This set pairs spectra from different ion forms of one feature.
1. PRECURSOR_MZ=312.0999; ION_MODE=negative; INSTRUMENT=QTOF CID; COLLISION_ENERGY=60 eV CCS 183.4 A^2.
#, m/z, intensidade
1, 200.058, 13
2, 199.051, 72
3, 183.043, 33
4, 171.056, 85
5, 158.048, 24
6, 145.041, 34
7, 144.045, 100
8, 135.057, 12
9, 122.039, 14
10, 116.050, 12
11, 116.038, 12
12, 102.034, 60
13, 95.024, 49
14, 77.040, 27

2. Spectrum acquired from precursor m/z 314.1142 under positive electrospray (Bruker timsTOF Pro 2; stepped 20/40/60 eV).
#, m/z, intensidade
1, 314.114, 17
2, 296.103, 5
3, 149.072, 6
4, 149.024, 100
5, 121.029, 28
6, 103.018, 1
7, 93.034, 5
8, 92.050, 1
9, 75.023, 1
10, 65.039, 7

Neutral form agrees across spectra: 313.1072 from 312.0999 as [M-H]-, 313.1069 from 314.1142 as [M+H]+.
- Deduce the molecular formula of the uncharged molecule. C16H15N3O4
- Main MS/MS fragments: from the [M-H]- precursor, 145.041 C8H5N2O-, 144.045 C9H6NO-, 102.034 C7H4N-, 95.024 C4H3N2O-, 77.040 C6H5-
- What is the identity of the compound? 3-[1-(3-methyl-1,2,4-oxadiazol-5-yl)-2-azabicyclo[2.1.1]hexane-2-carbonyl]benzoic acid
- SMILES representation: Cc1noc(C23CC(CN2C(=O)c2cccc(C(=O)O)c2)C3)n1
